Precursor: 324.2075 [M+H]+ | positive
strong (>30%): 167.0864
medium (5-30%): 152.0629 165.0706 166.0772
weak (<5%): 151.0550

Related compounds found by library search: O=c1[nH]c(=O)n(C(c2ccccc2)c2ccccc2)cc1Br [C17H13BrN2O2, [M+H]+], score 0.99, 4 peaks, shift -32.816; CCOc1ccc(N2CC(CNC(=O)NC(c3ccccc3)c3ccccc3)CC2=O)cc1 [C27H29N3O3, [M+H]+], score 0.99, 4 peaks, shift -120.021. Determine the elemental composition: C20H25N3O. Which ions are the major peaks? 167.0864 C13H11+, 166.0772 C13H10+, 165.0706 C13H9+. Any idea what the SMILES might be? CC(C(N)=O)N1CCN(C(c2ccccc2)c2ccccc2)CC1. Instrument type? Bruker timsTOF Pro 2. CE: 40 eV. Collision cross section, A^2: 177.0.
